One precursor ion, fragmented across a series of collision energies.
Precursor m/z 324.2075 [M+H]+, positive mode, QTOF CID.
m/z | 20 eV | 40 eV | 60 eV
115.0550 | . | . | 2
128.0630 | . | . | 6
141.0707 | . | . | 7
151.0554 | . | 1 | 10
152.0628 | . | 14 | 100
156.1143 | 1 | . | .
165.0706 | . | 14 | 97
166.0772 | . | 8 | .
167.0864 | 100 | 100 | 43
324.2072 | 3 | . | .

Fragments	167.0864 C13H11+; 165.0706 C13H9+
Formula	C20H25N3O
Smiles	C(C)(C(N)=O)N1CCN(C(c2ccccc2)c2ccccc2)CC1
